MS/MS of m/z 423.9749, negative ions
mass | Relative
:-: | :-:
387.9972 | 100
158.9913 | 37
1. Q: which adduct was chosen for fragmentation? [M+Cl]-
2. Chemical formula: C16H14Cl2FNO3S
3. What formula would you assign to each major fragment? 387.9972 C16H13Cl2FNO3S-
4. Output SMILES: O=C(CCCS(=O)(=O)c1ccc(F)cc1)Nc1cccc(Cl)c1Cl
5. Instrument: Orbitrap ID-X
6. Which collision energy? 15% (normalized)
